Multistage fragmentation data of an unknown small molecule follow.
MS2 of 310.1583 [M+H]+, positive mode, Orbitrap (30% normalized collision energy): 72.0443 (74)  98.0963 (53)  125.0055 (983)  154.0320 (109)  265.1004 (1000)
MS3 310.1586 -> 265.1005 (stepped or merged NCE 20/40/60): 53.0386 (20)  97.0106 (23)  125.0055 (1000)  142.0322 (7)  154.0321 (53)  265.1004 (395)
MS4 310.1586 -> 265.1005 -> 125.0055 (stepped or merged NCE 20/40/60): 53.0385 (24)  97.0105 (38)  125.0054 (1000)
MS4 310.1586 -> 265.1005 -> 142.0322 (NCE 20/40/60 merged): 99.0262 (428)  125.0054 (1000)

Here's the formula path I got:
C15H24N3O2S+ -(C2H7N)-> C13H17N2O2S+ -(C7H12N2O)-> C6H5OS+
C15H24N3O2S+ -(C2H7N)-> C13H17N2O2S+ -(C7H9NO)-> C6H8NOS+
Question: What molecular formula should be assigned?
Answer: C15H23N3O2S
Question: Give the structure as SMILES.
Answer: Cc1csc(C(=O)NCC2CCN(C(=O)N(C)C)CC2)c1
